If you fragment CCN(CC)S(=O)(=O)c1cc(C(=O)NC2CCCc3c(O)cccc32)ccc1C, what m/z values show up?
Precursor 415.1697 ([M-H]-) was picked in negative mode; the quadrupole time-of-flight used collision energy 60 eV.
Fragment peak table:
130.0424=0.08 = C9H6O-,
143.0502=0.46 = C10H7O-,
145.0659=1.00 = C10H9O-
